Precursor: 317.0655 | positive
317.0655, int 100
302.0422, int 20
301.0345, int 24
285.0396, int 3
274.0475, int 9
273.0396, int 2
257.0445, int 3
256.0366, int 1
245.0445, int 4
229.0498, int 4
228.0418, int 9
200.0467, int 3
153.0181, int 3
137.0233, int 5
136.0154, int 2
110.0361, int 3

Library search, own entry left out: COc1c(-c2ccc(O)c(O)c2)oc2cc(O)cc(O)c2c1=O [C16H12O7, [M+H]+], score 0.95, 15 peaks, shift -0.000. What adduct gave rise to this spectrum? [M+H]+. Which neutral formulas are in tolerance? C16H12O7 (-0.3 ppm), C14H14F2O4S (+0.4 ppm), C13H12F3N2O2P (-2.0 ppm), C10H21O5PS2 (+4.5 ppm); 44 CHNOPSFCl formulas within 5 ppm. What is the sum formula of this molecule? C16H12O7. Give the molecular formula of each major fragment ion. 302.0422 C15H10O7+; 301.0345 C15H9O7+; 274.0475 C14H10O6+; 153.0181 C7H5O4+; 110.0361 C6H6O2+. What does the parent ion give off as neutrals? CH3 (a methyl radical) to 302.0422. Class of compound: Flavonoids. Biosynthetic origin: Shikimates and Phenylpropanoids / Flavonoids / Flavonols. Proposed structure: COc1cc(O)cc2oc(-c3ccc(O)c(O)c3)c(O)c(=O)c12. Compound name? Azaleatin. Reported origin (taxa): Rhododendron luteum, Rhododendron dauricum, Carya illinoinensis, Rhododendron zoelleri and others. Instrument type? Orbitrap ID-X. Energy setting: merged NCE 20/60.
